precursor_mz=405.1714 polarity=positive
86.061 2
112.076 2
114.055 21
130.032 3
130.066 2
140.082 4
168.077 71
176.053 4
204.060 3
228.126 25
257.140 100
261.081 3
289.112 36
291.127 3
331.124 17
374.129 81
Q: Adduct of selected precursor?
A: [M+H]+
Q: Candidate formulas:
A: C19H26F2O7 (-1.3 ppm), C14H23F2N8O2P (-2.1 ppm), C18H24N6O3S (+2.6 ppm), C17H26ClFN4O4 (+3.6 ppm), C10H23ClF2N10O3 (+7.4 ppm); 136 CHNOPSFCl formulas within 10 ppm
Q: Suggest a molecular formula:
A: C18H24N6O3S
Q: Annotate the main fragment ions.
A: 374.129 C17H20N5O3S+, 289.112 C14H17N4OS+, 257.140 C14H17N4O+
Q: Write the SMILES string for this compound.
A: CCc1ccccc1-n1c(SCC(=O)NC(=O)NC)nnc1N1CCOCC1
Q: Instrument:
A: Bruker timsTOF Pro 2
Q: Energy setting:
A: 40 eV
Q: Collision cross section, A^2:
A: 194.4
